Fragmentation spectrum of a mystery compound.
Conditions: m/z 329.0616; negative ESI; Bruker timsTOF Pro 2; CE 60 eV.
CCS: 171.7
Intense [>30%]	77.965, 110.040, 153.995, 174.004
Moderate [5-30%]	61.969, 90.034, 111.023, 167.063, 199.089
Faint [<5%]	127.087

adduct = [M-H]-
precursor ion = C13H14FN2O5S-
fragments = 174.004 C6H5FNO2S-; 127.087 C6H11N2O-; 90.034 C6H4N-; 77.965 NO2S-; 61.969 NOS-
formula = C13H15FN2O5S
smiles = OC(=O)c1ccc(S(=O)(=O)NC2CCC(C(N)=O)C2)c(F)c1
